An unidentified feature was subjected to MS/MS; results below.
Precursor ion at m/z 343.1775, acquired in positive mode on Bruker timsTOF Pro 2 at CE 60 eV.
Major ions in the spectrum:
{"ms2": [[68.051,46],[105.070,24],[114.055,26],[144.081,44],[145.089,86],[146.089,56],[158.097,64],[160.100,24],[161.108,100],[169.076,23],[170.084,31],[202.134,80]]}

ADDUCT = [M+H]+
FORMULA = C18H22N4O3
SMILES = Cc1cc(C)cc(-n2nc(NC(=O)C3CCC(C(=O)O)N3)cc2C)c1
